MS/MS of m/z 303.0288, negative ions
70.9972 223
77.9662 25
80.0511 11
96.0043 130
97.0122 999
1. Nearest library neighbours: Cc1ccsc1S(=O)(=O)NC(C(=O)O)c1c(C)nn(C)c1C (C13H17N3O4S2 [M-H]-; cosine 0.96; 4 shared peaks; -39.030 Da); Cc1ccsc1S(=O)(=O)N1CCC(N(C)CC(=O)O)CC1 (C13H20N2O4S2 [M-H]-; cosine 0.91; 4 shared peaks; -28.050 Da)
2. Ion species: [M-H]-
3. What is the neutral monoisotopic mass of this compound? 304.0352
4. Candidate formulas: C9H14ClFO8 (-0.2 ppm), C11H13FN2O3S2 (+3.0 ppm), C8H11F3N2O5S (+6.6 ppm), C11H8ClF3N4O (+7.2 ppm), C13H14ClFO3S (+8.1 ppm); 77 CHNOPSFCl formulas within 10 ppm
5. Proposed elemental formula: C11H13FN2O3S2
6. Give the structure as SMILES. Cc1ccsc1S(=O)(=O)Nc1cc(C(C)(C)F)on1
7. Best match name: N-[5-(2-fluoropropan-2-yl)-1,2-oxazol-3-yl]-3-methylthiophene-2-sulfonamide
8. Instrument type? Bruker timsTOF Pro 2
9. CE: 60 eV
10. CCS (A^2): 163.5
